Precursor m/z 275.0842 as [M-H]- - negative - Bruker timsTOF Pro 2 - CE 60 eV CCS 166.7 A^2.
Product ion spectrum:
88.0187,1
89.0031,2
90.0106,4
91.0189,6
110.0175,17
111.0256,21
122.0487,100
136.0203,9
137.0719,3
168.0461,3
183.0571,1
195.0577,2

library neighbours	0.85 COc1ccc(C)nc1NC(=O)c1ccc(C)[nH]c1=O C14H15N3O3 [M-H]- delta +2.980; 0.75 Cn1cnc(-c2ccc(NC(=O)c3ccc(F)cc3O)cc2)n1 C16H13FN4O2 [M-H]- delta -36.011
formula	C14H13FN2O3
smiles	COc1ncc(C)cc1NC(=O)c1ccc(O)cc1F
